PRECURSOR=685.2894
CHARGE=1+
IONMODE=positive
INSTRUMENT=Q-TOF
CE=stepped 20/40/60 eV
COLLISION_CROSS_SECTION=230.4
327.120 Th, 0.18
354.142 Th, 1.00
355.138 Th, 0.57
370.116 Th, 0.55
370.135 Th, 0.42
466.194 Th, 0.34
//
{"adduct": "[2M+Na]+", "neutral_mass": "331.1508", "formula": "C15H20F3N3O2"}
